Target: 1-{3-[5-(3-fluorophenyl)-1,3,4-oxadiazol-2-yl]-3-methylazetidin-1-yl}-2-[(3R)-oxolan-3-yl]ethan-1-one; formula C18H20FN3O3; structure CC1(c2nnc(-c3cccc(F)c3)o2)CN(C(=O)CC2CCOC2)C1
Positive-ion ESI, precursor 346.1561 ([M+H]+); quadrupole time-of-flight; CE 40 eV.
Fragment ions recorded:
69.0340 3
122.0410 2
162.0720 8
177.0833 10
205.0778 100
234.1053 2
